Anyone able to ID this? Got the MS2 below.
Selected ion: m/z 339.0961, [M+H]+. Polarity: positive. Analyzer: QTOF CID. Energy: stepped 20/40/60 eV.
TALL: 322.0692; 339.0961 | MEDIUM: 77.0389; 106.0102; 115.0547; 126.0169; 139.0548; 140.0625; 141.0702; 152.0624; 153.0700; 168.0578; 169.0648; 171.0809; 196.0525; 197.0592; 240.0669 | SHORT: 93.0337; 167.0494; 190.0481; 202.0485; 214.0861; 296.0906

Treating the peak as [M+H]+ leaves a neutral of 339.0961 - 1.0073 = 338.0888 Da.
99 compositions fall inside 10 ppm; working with C16H13F3N2O3 (+2.9 ppm; RDBE 10).
Formulas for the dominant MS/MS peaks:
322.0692 C16H11F3NO3+, loss of ammonia (H3N)
240.0669 C14H10NO3+, loss of C2H4F3N
171.0809 C12H11O+, loss of C4H3F3N2O2
169.0648 C12H9O+, loss of C4H5F3N2O2
153.0700 C12H9+, loss of C4H5F3N2O3
141.0702 C11H9+, loss of C5H5F3N2O3
106.0102 C3H2F2NO+, loss of C13H12FNO2
Fragment-to-structure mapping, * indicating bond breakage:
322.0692 *C(=O)c1ccc(Oc2ccc(C(=O)NCC(F)(F)F)cc2)cc1
240.0669 *C(=O)c1ccc(Oc2ccc(C(N)=O)cc2)cc1
171.0809 *c1ccc(Oc2ccc(*)cc2)cc1
169.0648 *c1ccc(Oc2ccc(*)cc2)cc1
Structure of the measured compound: 4-{4-[(2,2,2-trifluoroethyl)carbamoyl]phenoxy}benzamide, C16H13F3N2O3, FC(F)(F)CNC(=O)c1ccc(Oc2ccc(C(N)=O)cc2)cc1.
